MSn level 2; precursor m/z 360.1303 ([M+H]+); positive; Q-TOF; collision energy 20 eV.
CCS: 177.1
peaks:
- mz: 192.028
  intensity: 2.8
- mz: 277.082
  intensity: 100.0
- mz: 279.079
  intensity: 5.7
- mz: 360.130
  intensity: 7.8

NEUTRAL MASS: 359.1216
CANDIDATE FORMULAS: C13H18FN5O6 (-3.0 ppm), C17H18FN5OS (+3.9 ppm), C11H18ClF4N7 (-5.0 ppm), C16H18ClN7O (-8.7 ppm); 81 CHNOPSFCl formulas within 10 ppm
FORMULA: C17H18FN5OS
SMILES: Cn1ncnc1C1COCCN1Cc1csc(-c2ccccc2F)n1
NAME: 4-{[2-(2-fluorophenyl)-1,3-thiazol-4-yl]methyl}-3-(1-methyl-1H-1,2,4-triazol-5-yl)morpholine
